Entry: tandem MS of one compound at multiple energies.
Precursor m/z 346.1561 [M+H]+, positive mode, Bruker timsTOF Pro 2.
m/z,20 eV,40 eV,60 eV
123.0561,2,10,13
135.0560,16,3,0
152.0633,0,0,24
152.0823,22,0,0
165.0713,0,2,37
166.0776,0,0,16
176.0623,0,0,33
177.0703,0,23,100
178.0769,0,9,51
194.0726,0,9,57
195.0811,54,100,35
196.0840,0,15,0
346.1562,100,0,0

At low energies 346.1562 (C21H20N3O2+) dominates the spectrum; 177.0703 (C14H9+) does so at high energies.
1. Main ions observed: 195.0811 C14H11O+, 194.0726 C12H8N3+, 177.0703 C14H9+, 176.0623 C14H8+, 165.0713 C13H9+, 152.0823 C7H10N3O+, 135.0560 C7H7N2O+, 123.0561 C6H7N2O+
2. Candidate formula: C21H19N3O2
3. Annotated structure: O=C(c1ccccc1Cc1ccccc1)N1CCc2nc[nH]c(=O)c2C1
